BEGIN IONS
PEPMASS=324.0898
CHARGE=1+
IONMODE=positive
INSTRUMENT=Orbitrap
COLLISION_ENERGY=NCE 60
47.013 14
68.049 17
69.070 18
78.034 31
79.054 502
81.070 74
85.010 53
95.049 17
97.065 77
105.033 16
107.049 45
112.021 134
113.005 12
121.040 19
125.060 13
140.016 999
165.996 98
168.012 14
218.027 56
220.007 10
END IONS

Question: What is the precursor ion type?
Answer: [M+H]+
Question: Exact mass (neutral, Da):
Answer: 323.0827
Question: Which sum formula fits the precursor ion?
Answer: C15H18NO5S+
Question: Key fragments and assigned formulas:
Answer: 140.016 C6H6NOS+; 112.021 C5H6NS+; 79.054 C6H7+
Question: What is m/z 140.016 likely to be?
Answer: C6H6NOS+
Question: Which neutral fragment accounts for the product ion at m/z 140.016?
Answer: C9H12O4
Question: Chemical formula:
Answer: C15H17NO5S
Question: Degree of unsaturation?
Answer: 8
Question: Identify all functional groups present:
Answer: carboxylic acid, ester, amide, methoxy, thiophene
Question: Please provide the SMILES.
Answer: OC(=O)C1CC=CCC1C(=O)Nc1sc(C)cc1C(=O)OC
